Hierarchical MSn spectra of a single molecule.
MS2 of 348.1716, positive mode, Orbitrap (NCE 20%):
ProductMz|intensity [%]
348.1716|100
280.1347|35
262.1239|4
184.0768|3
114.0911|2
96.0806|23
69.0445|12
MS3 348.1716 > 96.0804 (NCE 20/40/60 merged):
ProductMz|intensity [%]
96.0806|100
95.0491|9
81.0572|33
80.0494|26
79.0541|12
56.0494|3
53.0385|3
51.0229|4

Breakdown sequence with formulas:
C18H23FN3O3+ -(C12H13FN2O3)-> C6H10N+
ADDUCT	[M+H]+
FORMULA	C18H22FN3O3
SMILES	O=C(CCOc1ccccc1F)NC1CC(Cn2ccnc2)CC1O
